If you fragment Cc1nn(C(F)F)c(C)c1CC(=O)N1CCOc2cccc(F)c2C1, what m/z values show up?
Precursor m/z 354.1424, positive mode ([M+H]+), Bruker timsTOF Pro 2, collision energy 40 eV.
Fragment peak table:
m/z Abund
109.077 26
139.066 9
151.056 8
159.074 100
167.062 7
168.083 12
187.069 15
190.099 7
210.105 14
245.110 7
354.144 13
Collision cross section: 177.6
